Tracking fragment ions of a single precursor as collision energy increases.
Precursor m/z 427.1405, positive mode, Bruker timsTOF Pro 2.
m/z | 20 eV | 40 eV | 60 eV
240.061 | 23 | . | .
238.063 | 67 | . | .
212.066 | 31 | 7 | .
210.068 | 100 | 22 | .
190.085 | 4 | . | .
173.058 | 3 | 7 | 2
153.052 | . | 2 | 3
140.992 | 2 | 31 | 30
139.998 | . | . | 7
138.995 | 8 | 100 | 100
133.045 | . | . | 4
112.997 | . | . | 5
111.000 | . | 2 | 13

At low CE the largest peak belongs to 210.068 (C11H13ClNO+); by high CE, 138.995 (C7H4ClO+) is largest.
By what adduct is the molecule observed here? [M+H]+
What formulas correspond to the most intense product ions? 238.063 C12H13ClNO2+, 210.068 C11H13ClNO+, 138.995 C7H4ClO+
Elemental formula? C21H22ClF3N2O2
SMILES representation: CC(NC(=O)C(NC(=O)c1ccccc1Cl)C(C)C)c1cccc(C(F)(F)F)c1
